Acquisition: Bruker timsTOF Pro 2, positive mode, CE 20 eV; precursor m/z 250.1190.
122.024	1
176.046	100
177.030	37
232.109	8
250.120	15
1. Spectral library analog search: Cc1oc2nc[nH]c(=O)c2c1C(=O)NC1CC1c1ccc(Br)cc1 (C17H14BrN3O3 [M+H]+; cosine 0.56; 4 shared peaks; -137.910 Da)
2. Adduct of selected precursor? [M+H]+
3. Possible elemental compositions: C12H15N3O3 (+1.5 ppm), C9H16FN3O4 (-3.1 ppm), C10H20NO4P (-5.1 ppm), C11H20ClNO3 (-5.8 ppm); 10 CHNOPSFCl formulas within 10 ppm
4. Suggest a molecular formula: C12H15N3O3
5. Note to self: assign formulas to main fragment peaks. 232.109 C12H14N3O2+; 177.030 C8H5N2O3+; 176.046 C8H6N3O2+
6. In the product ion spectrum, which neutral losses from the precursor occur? H2O (water) to 232.109
7. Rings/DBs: 7
8. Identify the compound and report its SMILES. Cc1oc2nc[nH]c(=O)c2c1C(=O)NCC(C)C
